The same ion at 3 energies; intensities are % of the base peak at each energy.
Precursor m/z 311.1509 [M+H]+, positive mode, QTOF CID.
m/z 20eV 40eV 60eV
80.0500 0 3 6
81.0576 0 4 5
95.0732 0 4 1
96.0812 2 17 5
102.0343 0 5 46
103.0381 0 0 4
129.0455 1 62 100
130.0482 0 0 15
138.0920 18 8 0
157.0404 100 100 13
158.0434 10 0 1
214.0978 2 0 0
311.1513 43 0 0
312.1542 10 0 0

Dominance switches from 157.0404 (C9H5N2O+) to 129.0455 (C8H5N2+) across the collision energy range.
Q: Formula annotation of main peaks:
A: 157.0404 C9H5N2O+; 138.0920 C8H12NO+; 129.0455 C8H5N2+; 102.0343 C7H4N+; 96.0812 C6H10N+
Q: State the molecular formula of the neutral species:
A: C17H18N4O2
Q: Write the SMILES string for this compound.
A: Cc1noc(C)c1C(C)CNC(=O)c1ccc2nccnc2c1
